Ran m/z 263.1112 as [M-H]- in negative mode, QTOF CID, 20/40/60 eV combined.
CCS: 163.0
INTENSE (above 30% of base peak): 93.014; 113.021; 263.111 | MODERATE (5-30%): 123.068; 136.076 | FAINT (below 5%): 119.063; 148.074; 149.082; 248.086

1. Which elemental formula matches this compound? C13H14F2N4
2. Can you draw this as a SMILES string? Cn1c(NCc2ccc(F)c(F)c2)nnc1C1CC1
